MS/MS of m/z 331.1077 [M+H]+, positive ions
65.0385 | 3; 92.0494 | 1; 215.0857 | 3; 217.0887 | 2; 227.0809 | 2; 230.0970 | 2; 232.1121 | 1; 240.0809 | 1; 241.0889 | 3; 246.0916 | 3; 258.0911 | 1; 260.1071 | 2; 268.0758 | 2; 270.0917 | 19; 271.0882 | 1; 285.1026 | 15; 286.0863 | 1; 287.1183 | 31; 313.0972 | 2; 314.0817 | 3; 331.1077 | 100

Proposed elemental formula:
C20H14N2O3
Candidate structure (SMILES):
N=c1ccc2c(-c3ccccc3C(=O)O)c3ccc(N)cc3oc-2c1
What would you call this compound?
Rhodamine 110
MS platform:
Orbitrap ID-X
Which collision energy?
NCE 20/60/75 merged
